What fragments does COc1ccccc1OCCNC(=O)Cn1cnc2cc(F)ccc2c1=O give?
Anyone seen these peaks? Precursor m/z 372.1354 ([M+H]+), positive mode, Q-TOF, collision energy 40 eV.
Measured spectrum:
+++ (over 30%): 177.0466
++ (5 to 30%): 147.0360 / 165.0464 / 205.0413 / 248.0834
+ (up to 5%): 148.0199 / 204.0575 / 150.0353
